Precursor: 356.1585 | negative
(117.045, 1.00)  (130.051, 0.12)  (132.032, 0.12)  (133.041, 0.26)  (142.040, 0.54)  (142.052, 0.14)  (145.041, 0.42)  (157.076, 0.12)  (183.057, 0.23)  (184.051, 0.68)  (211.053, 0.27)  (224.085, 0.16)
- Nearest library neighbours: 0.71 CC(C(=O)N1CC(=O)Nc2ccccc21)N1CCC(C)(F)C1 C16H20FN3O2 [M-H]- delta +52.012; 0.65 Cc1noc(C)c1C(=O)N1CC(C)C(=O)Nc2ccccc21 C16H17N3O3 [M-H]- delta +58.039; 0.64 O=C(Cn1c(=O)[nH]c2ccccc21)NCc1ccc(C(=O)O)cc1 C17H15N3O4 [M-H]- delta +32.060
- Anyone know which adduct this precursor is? [M-H]-
- Possible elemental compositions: C17H22F3N3O2 (-1.8 ppm), C18H26F2NO2P (-3.2 ppm), C19H26ClF2NO (-3.7 ppm); 52 CHNOPSFCl formulas within 10 ppm
- From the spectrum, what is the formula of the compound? C17H22F3N3O2
- Assign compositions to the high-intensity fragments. 211.053 C12H7N2O2-, 145.041 C8H5N2O-, 117.045 C7H5N2-
- Report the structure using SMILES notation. CC1CN(CC(=O)N(CC(F)(F)F)C(C)C)c2ccccc2NC1=O
- Instrument: Bruker timsTOF Pro 2
- Which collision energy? 60 eV
- Collision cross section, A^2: 173.8
